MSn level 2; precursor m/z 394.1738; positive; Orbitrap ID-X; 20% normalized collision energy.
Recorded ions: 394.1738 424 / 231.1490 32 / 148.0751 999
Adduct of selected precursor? [M+H]+. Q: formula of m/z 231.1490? C14H19N2O+. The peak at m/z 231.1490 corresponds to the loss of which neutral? C6H4F3NO. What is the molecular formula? C20H22F3N3O2. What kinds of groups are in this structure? amide; aniline nitrogen; benzene ring; pyridine; pyrrolidine; trifluoromethyl. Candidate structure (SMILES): CN(C)c1cccc(C(=O)N2CCC(COc3cccc(C(F)(F)F)n3)C2)c1.
